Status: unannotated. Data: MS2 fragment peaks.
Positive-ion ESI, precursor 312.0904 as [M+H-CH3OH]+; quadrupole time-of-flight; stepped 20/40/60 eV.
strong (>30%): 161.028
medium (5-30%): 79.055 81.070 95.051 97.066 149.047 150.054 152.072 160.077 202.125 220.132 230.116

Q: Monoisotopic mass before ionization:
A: 343.1090
Q: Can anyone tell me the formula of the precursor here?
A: C14H18NO5S+
Q: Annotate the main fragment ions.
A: 161.028 C6H9O3S+, 152.072 C5H14NO2S+, 97.066 C6H9O+, 81.070 C6H9+, 79.055 C6H7+
Q: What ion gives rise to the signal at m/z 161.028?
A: C6H9O3S+
Q: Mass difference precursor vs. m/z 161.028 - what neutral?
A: C8H9NO2
Q: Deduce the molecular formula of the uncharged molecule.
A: C15H21NO6S
Q: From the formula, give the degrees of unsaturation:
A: 6
Q: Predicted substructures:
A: ester; methoxy; aniline nitrogen; sulfonamide; benzene ring
Q: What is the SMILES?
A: COC(=O)c1cccc(OC)c1NS(=O)(=O)CC1CCCCO1
Q: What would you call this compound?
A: methyl 3-methoxy-2-[(oxan-2-yl)methanesulfonamido]benzoate
